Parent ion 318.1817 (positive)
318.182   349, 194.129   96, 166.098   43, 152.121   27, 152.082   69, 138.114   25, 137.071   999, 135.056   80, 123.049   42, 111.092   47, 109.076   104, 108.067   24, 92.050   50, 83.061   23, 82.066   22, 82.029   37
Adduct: [M+H]+
Neutral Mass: 317.1739
Candidate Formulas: C12H26F3N3OS (-1.4 ppm), C17H23N3O3 (+1.5 ppm), C16H28ClNO3 (-4.2 ppm), C10H20FN9O2 (+6.4 ppm); 23 CHNOPSFCl formulas within 10 ppm
Formula: C17H23N3O3
Precursor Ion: C17H24N3O3+
Smiles: C(=O)(NCC(C)Oc1ccc(OC)cc1)c1cnn(C)c1CC
Instrument: Bruker timsTOF Pro 2
Collision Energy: 20/40/60 eV combined
Ccs: 174.1
